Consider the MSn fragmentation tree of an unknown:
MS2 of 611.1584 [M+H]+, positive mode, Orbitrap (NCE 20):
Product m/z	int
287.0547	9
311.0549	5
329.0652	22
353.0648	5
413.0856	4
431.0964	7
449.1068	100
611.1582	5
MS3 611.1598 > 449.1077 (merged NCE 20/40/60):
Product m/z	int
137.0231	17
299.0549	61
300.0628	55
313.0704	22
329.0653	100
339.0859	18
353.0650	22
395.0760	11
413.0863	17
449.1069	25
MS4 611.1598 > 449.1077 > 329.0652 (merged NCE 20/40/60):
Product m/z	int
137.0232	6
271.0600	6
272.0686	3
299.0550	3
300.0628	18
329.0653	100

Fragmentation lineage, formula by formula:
C27H31O16+ -(C6H10O5)-> C21H21O11+ -(C4H8O4)-> C17H13O7+
FORMULA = C27H30O16
CLASS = Phenylpropanoids and polyketides > Flavonoids
SMILES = O=c1cc(-c2ccc(O)c(O)c2)oc2c(C3OC(CO)C(O)C(O)C3OC3OC(CO)C(O)C(O)C3O)c(O)cc(O)c12
NAME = 2''-O-beta-L-galactopyranosylorientin
MAIN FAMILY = Ranunculaceae
